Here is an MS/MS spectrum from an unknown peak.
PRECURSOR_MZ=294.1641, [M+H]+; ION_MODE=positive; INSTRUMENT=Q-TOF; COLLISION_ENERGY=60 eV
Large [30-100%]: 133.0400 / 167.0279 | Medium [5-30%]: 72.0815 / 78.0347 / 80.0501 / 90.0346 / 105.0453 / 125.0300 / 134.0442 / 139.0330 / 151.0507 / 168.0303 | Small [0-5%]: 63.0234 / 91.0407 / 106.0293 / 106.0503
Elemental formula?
C15H23N3OS
Does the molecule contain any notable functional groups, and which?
urea, thioether, pyridine, pyrrolidine
Any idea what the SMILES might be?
C(NC(=O)N1CCCC1)c1ccnc(SC(C)(C)C)c1
